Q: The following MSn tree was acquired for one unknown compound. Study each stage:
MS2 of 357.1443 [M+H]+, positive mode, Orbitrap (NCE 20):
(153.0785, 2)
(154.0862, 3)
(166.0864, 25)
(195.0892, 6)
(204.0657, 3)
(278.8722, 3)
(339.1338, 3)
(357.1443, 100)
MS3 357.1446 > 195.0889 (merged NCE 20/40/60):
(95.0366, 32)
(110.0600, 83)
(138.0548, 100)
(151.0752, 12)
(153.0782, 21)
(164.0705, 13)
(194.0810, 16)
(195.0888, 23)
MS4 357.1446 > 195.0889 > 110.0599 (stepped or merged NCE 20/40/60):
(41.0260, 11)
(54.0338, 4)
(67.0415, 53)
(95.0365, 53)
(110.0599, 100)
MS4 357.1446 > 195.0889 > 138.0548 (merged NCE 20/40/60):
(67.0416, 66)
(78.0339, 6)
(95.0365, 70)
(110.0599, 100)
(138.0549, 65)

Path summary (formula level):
C19H21N2O5+ -(C9H8NO2)-> C10H13NO3+ -(C4H5O2)-> C6H8NO+
C19H21N2O5+ -(C9H8NO2)-> C10H13NO3+ -(C3H5O)-> C7H8NO2+
Which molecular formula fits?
C19H20N2O5
Structure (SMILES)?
COc1ccc(NC(=O)COc2cccc3c2CCNC3=O)c(OC)c1
